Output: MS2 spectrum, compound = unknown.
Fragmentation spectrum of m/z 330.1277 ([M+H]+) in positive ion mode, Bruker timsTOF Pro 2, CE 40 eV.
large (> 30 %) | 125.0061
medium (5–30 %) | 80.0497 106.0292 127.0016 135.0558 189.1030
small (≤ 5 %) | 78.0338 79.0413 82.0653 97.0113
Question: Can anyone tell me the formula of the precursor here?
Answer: C17H20N3O2S+
Question: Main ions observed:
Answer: 189.1030 C11H13N2O+, 135.0558 C7H7N2O+, 125.0061 C6H5OS+, 106.0292 C6H4NO+, 80.0497 C5H6N+
Question: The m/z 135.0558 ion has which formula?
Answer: C7H7N2O+
Question: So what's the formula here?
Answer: C17H19N3O2S
Question: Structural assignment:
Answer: Cc1ccc(C(=O)NC2CCN(C(=O)c3ccncc3)CC2)s1
